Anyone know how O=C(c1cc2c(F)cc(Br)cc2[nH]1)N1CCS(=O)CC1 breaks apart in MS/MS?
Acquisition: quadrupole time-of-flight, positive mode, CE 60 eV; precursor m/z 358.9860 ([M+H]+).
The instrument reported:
strong (>30%): 184.9401 211.9511 [C8H4BrFN+]
medium (5-30%): 239.9455 [C9H4BrFNO+]
weak (<5%): 120.0476 [C4H10NOS+] 133.0329 161.0275 [C9H4FNO+]
Collision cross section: 171.2
